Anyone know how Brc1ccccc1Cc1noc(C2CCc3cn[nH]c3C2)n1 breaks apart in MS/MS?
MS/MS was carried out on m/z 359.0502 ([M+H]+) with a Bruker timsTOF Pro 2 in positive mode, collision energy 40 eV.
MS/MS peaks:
m/z 121.0766 (I 100), m/z 168.9654 (I 57), m/z 132.0687 (I 23), m/z 94.0654 (I 15), m/z 90.0467 (I 5), m/z 119.0608 (I 3), m/z 104.0500 (I 3), m/z 149.0720 (I 3), m/z 89.0388 (I 3), m/z 77.0392 (I 3), m/z 81.0450 (I 3), m/z 80.0494 (I 2)
Collision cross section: 166.8
